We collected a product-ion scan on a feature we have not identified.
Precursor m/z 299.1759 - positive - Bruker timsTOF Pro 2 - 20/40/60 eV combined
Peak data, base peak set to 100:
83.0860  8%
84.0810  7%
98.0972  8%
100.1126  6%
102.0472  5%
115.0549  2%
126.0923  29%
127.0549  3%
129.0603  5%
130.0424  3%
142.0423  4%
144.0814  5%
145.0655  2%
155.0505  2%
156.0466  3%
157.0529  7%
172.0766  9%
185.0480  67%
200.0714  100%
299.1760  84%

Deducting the [M+H]+ adduct from the precursor gives 299.1759 - 1.0073 = 298.1686 Da.
Considering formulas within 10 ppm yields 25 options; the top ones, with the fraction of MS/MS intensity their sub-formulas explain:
C11H22N8S -0.6 ppm, 77%
C18H22N2O2 +1.7 ppm, 97%
C10H26N4O4S +3.8 ppm, 75%
C13H23ClN6 +4.5 ppm, 83%
The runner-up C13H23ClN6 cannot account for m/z 126.0923, which C18H22N2O2 explains as C7H12NO+.
Fragments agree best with C18H22N2O2, which has 9 rings plus double bonds and a +1.7 ppm error.
Fragments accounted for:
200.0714 C12H10NO2+, loss of C6H13N
185.0480 C11H7NO2+, loss of C7H16N
172.0766 C11H10NO+, loss of C7H13NO
157.0529 C10H7NO+, loss of C8H16NO
126.0923 C7H12NO+, loss of C11H11NO
100.1126 C6H14N+, loss of C12H9NO2
98.0972 C6H12N+, loss of C12H11NO2
84.0810 C5H10N+, loss of C13H13NO2; tetrahydropyridinium (piperidine type)
83.0860 C6H11+, loss of C12H12N2O2
Bond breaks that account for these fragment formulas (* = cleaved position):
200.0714 *C(=O)c1c[nH]cc1-c1ccccc1OC
185.0480 *Oc1ccccc1-c1c[nH]cc1C(*)=O
172.0766 *c1c[nH]cc1-c1ccccc1OC
157.0529 *Oc1ccccc1-c1c[nH]cc1*
Solution: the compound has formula C18H22N2O2 and SMILES COc1ccccc1-c1c[nH]cc1C(=O)N1CCCC(C)C1.
